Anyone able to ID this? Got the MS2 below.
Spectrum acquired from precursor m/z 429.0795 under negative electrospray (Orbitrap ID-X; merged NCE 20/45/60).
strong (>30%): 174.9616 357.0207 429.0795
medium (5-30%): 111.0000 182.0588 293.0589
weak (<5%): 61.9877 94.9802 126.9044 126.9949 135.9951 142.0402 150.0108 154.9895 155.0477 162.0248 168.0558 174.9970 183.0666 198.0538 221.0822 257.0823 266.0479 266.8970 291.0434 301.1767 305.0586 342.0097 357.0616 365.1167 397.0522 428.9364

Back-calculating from [M-H]-, 429.0795 + 1.0073 yields a neutral mass of 430.0868 Da.
Elemental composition C20H19ClN4O3S (+0.3 ppm, RDBE 13), picked from 161 formulas within 5 ppm.
Breaking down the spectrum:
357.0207 C16H10ClN4O2S-, loss of C4H8O
221.0822 C13H9N4-, loss of C7H9ClO3S
111.0000 C6H4Cl-, loss of C14H14N4O3S
Fragment-to-structure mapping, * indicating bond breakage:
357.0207 *n1c(N)c(S(=O)(=O)c2ccc(Cl)cc2)c2nc3ccccc3nc21
221.0822 *CCCn1c(N)c(*)c2nc3ccccc3nc21
111.0000 *c1ccc(Cl)cc1
Formula C20H19ClN4O3S - structure COCCCn1c(N)c(S(=O)(=O)c2ccc(Cl)cc2)c2nc3ccccc3nc21.
